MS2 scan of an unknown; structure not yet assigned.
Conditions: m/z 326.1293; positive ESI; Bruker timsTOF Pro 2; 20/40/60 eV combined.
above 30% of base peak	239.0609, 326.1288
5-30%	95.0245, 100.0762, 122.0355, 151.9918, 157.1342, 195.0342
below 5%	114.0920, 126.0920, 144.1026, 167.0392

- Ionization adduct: [M+H]+
- Based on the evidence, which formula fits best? C13H19N5O3S
- Structure, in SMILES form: s1c(-c2ccon2)nnc1N(C)CC(O)CN1CCOCC1
